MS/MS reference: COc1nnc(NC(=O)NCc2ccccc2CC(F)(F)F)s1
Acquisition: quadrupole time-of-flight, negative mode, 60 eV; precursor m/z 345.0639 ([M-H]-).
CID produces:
Tall, over 30%: [114.984,97.982 [C2N3S-],72.987 [CHN2S-],66.009]
Medium, 5 to 30%: [148.056 [C9H7FN-],146.041 [C9H5FN-],130.007 [C3H4N3OS-]]
Short, up to 5%: [148.063]
